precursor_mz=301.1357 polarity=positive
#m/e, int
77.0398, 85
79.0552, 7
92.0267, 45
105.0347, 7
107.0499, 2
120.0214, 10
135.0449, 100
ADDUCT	[M+H]+
FORMULA	C17H17FN2O2
GROUPS	amide, methoxy, secondary amine, benzene ring, aryl fluoride
SMILES	COc1ccccc1C(=O)Nc1ccc2c(c1F)CCNC2
INSTRUMENT	Bruker timsTOF Pro 2
COLLISION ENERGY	60 eV
CCS	181.5
